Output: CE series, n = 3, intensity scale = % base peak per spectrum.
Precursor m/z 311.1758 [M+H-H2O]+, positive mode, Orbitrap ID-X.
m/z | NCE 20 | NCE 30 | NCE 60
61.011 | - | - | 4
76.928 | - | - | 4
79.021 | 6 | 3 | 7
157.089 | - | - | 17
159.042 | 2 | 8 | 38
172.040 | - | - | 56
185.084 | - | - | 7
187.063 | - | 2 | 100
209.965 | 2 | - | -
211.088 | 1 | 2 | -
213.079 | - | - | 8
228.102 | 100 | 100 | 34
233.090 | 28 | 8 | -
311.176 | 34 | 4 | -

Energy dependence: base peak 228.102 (C14H14NO2+) at low CE -> 187.063 (C11H9NO2+) at high CE.
What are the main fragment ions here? 228.102 C14H14NO2+, 187.063 C11H9NO2+, 157.089 C11H11N+. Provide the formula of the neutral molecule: C19H24N2O3. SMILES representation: COc1ccc2c(c1)c(C(=O)NCC(O)C1CC1)c(C)n2C1CC1.
